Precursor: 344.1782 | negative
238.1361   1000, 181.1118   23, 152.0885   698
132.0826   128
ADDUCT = [M-H]-
CANDIDATE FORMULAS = C19H24FN3O2 (+0.6 ppm), C12H29F2N5S2 (+6.5 ppm), C17H23F4N3 (+7.7 ppm); 36 CHNOPSFCl formulas within 10 ppm
FORMULA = C19H24FN3O2
SMILES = CN(C)Cc1ccc(CNC(=O)N(C)Cc2ccc(O)cc2)cc1F
INSTRUMENT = Bruker timsTOF Pro 2
COLLISION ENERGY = stepped 20/40/60 eV
CCS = 182.2
